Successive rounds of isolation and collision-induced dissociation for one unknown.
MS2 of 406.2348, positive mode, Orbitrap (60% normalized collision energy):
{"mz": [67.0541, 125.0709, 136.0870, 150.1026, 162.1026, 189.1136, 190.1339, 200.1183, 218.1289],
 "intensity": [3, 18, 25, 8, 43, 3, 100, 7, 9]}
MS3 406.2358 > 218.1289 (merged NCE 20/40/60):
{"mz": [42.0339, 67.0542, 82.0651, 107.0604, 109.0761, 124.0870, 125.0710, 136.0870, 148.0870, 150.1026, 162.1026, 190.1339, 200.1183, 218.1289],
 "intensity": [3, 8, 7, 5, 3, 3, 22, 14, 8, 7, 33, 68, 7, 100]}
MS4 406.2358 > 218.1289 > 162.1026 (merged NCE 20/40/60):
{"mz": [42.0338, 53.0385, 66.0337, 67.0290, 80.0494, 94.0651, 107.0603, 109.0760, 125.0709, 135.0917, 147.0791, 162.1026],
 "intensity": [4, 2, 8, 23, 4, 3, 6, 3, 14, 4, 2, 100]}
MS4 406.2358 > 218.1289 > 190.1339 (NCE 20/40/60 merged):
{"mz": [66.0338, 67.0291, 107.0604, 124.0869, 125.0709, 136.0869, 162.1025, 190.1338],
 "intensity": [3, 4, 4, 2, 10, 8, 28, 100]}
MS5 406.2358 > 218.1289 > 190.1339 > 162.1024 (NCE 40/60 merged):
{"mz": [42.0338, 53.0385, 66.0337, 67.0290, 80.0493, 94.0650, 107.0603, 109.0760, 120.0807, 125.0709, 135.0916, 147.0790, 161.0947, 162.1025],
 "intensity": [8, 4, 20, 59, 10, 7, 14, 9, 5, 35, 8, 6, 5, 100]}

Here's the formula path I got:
C22H28N7O+ -(C10H12N4)-> C12H16N3O+ -(C3H4O)-> C9H12N3+
C22H28N7O+ -(C10H12N4)-> C12H16N3O+ -(CO)-> C11H16N3+ -(C2H4)-> C9H12N3+
- Determine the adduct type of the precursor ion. [M+H]+
- Assigned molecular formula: C22H27N7O
- SMILES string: c1(N2CCCC(C(=O)Nc3n[nH]c(CCc4ccccc4)n3)C2)nc(C)cc(C)n1
- What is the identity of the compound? 1-(4,6-dimethylpyrimidin-2-yl)-N-[3-(2-phenylethyl)-1H-1,2,4-triazol-5-yl]piperidine-3-carboxamide
